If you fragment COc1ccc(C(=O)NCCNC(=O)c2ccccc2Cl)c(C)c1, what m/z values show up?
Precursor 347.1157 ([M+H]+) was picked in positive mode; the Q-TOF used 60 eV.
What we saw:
[65.0384,38]; [77.0386,334]; [78.0458,167]; [91.0544,811]; [106.0414,107]; [121.0653,1000]; [149.0602,734]
